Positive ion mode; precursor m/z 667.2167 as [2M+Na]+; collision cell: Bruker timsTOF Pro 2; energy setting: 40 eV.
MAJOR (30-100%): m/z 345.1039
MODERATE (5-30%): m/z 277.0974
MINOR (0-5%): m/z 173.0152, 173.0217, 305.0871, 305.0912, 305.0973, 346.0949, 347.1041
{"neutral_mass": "322.1129", "formula": "C16H16F2N2O3", "smiles": "COc1ccc(C(=O)NCc2cccc(C)n2)c(OC(F)F)c1", "name": "2-(difluoromethoxy)-4-methoxy-N-[(6-methylpyridin-2-yl)methyl]benzamide"}
